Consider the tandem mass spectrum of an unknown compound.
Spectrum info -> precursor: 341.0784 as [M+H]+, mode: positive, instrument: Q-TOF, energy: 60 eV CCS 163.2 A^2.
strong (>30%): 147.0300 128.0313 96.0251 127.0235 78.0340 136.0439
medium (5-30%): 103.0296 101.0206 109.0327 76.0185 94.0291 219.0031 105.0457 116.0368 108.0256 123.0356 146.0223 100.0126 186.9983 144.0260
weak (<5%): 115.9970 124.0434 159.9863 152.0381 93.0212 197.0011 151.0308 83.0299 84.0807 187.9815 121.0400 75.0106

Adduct [M+H]+ -> M = 341.0784 - 1.0073 = 340.0711 Da
At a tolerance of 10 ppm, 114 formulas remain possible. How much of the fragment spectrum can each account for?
C10H10ClFN10O -0.1 ppm, 98%
C11H13F4N4O2P -0.3 ppm, 100%
C10H9F5N6O2 +1.2 ppm, 99%
C12H15F3N2O4S +1.9 ppm, 100%
C10H12N8O4S +2.7 ppm, 100%
The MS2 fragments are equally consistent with C12H15F3N2O4S and with C10H12N8O4S; C12H15F3N2O4S is the formula (+1.9 ppm, RDBE 5).
Fragments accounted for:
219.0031 C7H5F2N2O2S+, loss of C5H11FO2
146.0223 C6H3F3N+, loss of C6H13NO4S
136.0439 C4H10NO2S+, loss of C8H6F3NO2
124.0434 C3H10NO2S+, loss of C9H6F3NO2
94.0291 C5H4NO+, loss of C7H12F3NO3S
78.0340 C5H4N+, loss of C7H12F3NO4S
76.0185 C5H2N+, loss of C7H14F3NO4S
Which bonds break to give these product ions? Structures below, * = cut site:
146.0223 *c1cccnc1C(F)(F)F
136.0439 *N(C(C)CC)S(*)(=O)=O
78.0340 *c1cccnc1*
76.0185 *c1cccnc1*
Compound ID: 2-[N-(butan-2-yl)-2-(trifluoromethyl)pyridine-3-sulfonamido]acetic acid; molecular formula C12H15F3N2O4S; SMILES CCC(C)N(CC(=O)O)S(=O)(=O)c1cccnc1C(F)(F)F
